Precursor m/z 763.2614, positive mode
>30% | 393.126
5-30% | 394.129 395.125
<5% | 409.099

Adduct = [2M+Na]+
Formula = C20H22N2O3S
Rdbe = 11
Instrument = Bruker timsTOF Pro 2
Collision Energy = 40 eV
Ccs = 268.9
